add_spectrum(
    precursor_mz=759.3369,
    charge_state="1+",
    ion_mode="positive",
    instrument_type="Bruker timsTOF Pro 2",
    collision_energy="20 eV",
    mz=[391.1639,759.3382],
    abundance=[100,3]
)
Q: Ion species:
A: [2M+Na]+
Q: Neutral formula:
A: C21H24N2O4
Q: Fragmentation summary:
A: 391.1639 C21H24N2NaO4+
Q: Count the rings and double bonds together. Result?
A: 11
